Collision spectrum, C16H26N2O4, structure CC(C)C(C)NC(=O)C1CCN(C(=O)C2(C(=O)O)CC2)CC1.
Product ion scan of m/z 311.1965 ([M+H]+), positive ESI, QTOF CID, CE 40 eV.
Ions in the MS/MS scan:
BEGIN PEAKS
mz 112.0759 intensity 100 [C6H10NO+]
mz 113.0241 intensity 71 [C5H5O3+]
mz 110.0610 intensity 60 [C6H8NO+]
mz 178.0876 intensity 56 [C10H12NO2+]
mz 97.0299 intensity 49 [C5H5O2+]
mz 95.0124 intensity 26 [C5H3O2+]
mz 111.0916 intensity 25 [C6H11N2+]
mz 82.0659 intensity 24 [C5H8N+]
mz 84.0816 intensity 14 [C5H10N+]
mz 150.0926 intensity 13 [C9H12NO+]
mz 180.1391 intensity 13 [C11H18NO+]
mz 94.0651 intensity 10 [C6H8N+]
mz 182.1539 intensity 7 [C11H20NO+]
mz 69.0339 intensity 7 [C4H5O+]
mz 88.1125 intensity 6 [C5H14N+]
mz 155.0821 intensity 6 [C7H11N2O2+]
mz 109.0769 intensity 5 [C6H9N2+]
mz 85.0283 intensity 4 [C4H5O2+]
mz 71.0866 intensity 3 [C5H11+]
mz 225.1599 intensity 3 [C12H21N2O2+]
END PEAKS
